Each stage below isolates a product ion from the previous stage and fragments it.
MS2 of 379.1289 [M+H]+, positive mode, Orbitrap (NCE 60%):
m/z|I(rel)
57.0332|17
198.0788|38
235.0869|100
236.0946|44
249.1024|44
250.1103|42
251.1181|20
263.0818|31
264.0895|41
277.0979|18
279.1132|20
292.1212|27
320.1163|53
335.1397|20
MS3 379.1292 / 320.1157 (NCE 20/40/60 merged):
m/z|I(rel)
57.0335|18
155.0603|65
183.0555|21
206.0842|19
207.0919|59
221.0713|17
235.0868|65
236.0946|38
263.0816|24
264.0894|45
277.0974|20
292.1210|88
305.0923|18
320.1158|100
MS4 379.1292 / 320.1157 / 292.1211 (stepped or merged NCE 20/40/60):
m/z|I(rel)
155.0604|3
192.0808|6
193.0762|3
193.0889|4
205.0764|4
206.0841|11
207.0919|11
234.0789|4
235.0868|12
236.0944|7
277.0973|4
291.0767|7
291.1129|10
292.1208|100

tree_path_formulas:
C21H19N2O5+, minus C2H3O2 gives C19H16N2O3+, minus CO gives C18H16N2O2+
Q: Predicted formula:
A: C21H18N2O5
Q: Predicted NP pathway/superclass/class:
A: Alkaloids > Tryptophan alkaloids > Pyrroloquinoline alkaloids
Q: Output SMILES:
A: CCC1(O)C(=O)OCc2c1cc1n(c2=O)Cc2cc3c(OC)cccc3nc2-1
Q: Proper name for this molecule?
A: 9-Methoxycamptothecin
